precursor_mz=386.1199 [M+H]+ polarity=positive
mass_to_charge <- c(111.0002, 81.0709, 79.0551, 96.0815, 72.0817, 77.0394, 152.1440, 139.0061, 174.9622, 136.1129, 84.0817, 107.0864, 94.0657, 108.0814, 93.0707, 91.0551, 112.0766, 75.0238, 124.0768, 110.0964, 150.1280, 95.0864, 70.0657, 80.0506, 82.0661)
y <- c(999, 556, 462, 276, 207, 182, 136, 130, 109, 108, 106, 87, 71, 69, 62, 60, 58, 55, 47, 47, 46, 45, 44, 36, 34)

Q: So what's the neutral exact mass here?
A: 385.1115
Q: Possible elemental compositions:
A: C18H24ClNO4S (+3.0 ppm), C17H19N7S2 (-4.4 ppm), C16H15F4N5O2 (-9.3 ppm); 130 CHNOPSFCl formulas within 10 ppm
Q: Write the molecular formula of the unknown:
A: C18H24ClNO4S
Q: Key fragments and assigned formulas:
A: 174.9622 C6H4ClO2S+, 152.1440 C10H18N+, 111.0002 C6H4Cl+, 96.0815 C6H10N+, 81.0709 C6H9+, 79.0551 C6H7+, 77.0394 C6H5+, 72.0817 C4H10N+
Q: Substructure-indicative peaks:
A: 77.0394 = phenyl
Q: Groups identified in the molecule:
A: amide; sulfone; benzene ring; morpholine; aryl chloride
Q: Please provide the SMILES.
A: CC1(C)CN(C(=O)CS(=O)(=O)c2ccc(Cl)cc2)CC2(CCCC2)O1
Q: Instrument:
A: Bruker timsTOF Pro 2
Q: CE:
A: 60 eV
Q: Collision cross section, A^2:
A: 188.1
